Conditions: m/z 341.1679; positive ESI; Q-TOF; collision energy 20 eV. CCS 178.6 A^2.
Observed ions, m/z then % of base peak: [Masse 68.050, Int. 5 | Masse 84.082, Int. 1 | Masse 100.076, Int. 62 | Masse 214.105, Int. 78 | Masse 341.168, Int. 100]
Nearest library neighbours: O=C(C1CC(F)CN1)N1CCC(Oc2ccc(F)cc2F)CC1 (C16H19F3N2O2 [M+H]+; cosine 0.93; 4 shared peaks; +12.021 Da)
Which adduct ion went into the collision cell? [M+H]+
What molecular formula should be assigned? C17H22F2N2O3
Double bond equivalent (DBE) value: 7
Give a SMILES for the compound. C1CC(Oc2ccc(F)cc2F)CCN1C(=O)C1CC(OC)CN1
